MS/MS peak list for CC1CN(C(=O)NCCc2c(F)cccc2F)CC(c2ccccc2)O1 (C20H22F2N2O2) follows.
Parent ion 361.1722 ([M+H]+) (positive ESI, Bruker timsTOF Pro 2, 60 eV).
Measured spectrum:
s (over 30%)	91.055 [C7H7+] / 103.055 [C8H7+] / 105.070 [C8H9+] / 118.066 [C8H8N+] / 128.063 / 130.066 [C9H8N+]
m (5 to 30%)	77.039 [C6H5+] / 79.054 [C6H7+] / 101.039 [C8H5+] / 115.055 [C9H7+] / 117.058 / 117.071 / 120.081 [C8H10N+] / 121.045 [C8H6F+] / 127.055 / 132.081 [C9H10N+] / 141.051 [C8H7F2+] / 144.081 [C10H10N+] / 145.088 [C10H11N+] / 160.113
